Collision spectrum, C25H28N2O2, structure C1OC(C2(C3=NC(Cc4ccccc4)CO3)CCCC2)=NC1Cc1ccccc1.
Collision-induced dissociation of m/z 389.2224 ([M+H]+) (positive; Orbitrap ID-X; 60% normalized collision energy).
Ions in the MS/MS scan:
<peaks>
67.0539;6
91.0538;91
94.0647;5
96.0804;6
105.0695;14
111.0913;3
115.0539;7
117.0695;100
255.1492;3
</peaks>
